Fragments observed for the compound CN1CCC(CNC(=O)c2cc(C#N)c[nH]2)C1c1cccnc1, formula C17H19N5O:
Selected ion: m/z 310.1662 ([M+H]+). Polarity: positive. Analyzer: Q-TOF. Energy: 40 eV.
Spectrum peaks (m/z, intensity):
Tall [> 30 %]: 80.050; 96.081; 119.024; 120.081; 132.082; 144.081; 161.108
Medium [5–30 %]: 84.081; 94.065; 106.065; 117.058; 118.065; 130.065; 149.108; 163.124; 175.124
